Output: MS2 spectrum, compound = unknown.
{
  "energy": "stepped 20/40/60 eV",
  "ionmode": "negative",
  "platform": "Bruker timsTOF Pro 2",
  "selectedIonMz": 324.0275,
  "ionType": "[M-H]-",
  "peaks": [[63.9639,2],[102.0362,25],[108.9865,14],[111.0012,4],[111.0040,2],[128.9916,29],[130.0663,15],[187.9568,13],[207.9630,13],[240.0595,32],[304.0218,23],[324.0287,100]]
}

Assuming [M-H]-, what neutral mass results? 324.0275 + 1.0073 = 325.0348 Da.
Formula: C15H13ClFNO2S, +2.5 ppm, RDBE 9 (one of 92 candidates at 10 ppm).
Fragment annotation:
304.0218 C15H11ClNO2S-, loss of hydrogen fluoride (FH)
187.9568 C6H3ClNO2S-, loss of C9H9F
130.0663 C9H8N-, loss of C6H4ClFO2S
128.9916 C6H3ClF-, loss of C9H9NO2S
111.0012 C6H4Cl-, loss of C9H8FNO2S
Product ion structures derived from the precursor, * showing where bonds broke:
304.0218 *c1cc(Cl)ccc1S(=O)(=O)NC1CCc2ccccc21
187.9568 *NS(=O)(=O)c1ccc(Cl)cc1*
130.0663 *NC1CCc2ccccc21
128.9916 *c1ccc(Cl)cc1F
Best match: c1ccc2c(c1)C(NS(=O)(=O)c1ccc(Cl)cc1F)CC2 [C15H13ClFNO2S]
